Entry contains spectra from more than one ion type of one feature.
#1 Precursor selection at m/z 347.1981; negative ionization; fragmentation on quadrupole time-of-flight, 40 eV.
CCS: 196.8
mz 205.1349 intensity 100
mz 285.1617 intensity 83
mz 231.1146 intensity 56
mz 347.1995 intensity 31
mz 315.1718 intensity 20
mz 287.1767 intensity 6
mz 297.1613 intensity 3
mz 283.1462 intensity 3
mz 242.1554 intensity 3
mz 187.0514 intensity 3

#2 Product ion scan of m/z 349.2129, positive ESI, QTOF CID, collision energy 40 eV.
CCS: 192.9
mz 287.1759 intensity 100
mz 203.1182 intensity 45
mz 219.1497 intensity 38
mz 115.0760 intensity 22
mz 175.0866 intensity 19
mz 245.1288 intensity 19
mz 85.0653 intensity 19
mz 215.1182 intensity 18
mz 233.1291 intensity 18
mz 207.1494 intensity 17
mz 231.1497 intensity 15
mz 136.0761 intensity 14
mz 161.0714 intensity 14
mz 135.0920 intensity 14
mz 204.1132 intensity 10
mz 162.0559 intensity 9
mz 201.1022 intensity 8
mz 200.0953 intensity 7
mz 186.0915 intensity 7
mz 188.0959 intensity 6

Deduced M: 348.2054 from 347.1981 as [M-H]-; 348.2056 from 349.2129 as [M+H]+.
Q: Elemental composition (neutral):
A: C19H28N2O4
Q: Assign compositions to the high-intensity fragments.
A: from the [M-H]- precursor, 315.1718 C18H23N2O3-; 287.1767 C17H23N2O2-; 285.1617 C17H21N2O2-; 231.1146 C13H15N2O2-; 205.1349 C12H17N2O-
Q: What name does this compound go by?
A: N-[5-(2,2-dimethylpropanamido)-2-methylphenyl]-4-methoxyoxane-4-carboxamide
Q: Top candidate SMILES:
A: COC1(C(=O)Nc2cc(NC(=O)C(C)(C)C)ccc2C)CCOCC1
